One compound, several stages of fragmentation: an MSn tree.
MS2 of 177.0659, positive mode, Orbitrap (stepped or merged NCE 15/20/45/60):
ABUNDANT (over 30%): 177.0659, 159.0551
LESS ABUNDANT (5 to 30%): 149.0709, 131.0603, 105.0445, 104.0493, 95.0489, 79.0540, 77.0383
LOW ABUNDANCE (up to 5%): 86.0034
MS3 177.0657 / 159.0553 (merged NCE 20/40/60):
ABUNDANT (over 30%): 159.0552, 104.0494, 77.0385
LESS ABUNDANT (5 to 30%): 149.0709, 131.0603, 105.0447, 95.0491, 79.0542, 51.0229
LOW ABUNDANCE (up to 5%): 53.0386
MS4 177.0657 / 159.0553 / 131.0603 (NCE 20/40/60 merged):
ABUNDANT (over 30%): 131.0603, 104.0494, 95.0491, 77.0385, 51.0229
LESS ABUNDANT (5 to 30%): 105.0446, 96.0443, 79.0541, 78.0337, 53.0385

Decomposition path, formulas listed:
C9H9N2O2+, minus H2O gives C9H7N2O+, minus CO gives C8H7N2+
What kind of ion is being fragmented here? [M+H]+
Which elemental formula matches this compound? C9H8N2O2
Structure, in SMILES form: Cc1ccn2cnc(C(=O)O)c2c1
